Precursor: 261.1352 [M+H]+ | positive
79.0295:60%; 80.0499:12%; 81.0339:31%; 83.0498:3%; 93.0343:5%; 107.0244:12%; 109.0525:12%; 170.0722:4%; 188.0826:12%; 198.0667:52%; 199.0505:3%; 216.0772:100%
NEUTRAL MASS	260.1273
FORMULA	C13H16N4O2
SMILES	CN(C)C(CNC(=O)c1cnccn1)c1ccco1
INSTRUMENT	Bruker timsTOF Pro 2
COLLISION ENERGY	stepped 20/40/60 eV
CCS	156.7
